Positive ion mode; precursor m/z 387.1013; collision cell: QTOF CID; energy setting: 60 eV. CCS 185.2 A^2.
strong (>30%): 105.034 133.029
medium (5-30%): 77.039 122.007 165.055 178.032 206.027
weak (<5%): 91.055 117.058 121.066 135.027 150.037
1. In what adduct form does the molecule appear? [M+H]+
2. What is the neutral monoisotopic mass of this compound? 386.0936
3. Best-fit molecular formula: C19H18N2O5S
4. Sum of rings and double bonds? 12
5. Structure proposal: COc1ccc(CNC(=O)c2ccc3c(c2)NC(=O)C(C)S3)cc1C(=O)O
6. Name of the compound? 2-methoxy-5-{[(2-methyl-3-oxo-3,4-dihydro-2H-1,4-benzothiazin-6-yl)formamido]methyl}benzoic acid
